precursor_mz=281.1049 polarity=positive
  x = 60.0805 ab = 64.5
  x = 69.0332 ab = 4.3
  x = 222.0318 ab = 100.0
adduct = [M+H]+
formula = C14H17ClN2O2
fragments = 222.0318 C11H9ClNO2+, 69.0332 C4H5O+, 60.0805 C3H10N+
name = 4-chloro-2-cyclopropaneamido-N-(propan-2-yl)benzamide
smiles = CC(C)NC(=O)c1ccc(Cl)cc1NC(=O)C1CC1
instrument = Orbitrap ID-X
collision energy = NCE 15%
